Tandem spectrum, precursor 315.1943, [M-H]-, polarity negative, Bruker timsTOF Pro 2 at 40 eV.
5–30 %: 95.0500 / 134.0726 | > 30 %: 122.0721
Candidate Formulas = C16H24N6O (+1.3 ppm), C15H29ClN4O (-4.5 ppm), C10H26F2N6O3 (-5.9 ppm), C13H28N6OS (-9.3 ppm); 17 CHNOPSFCl formulas within 10 ppm
Formula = C16H24N6O
Precursor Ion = C16H23N6O-
Fragments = 134.0726 C7H8N3-, 122.0721 C6H8N3-
Rdbe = 8
Smiles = CCCCn1cc(C(=O)N2CCCC2c2n[nH]c(C)n2)c(C)n1
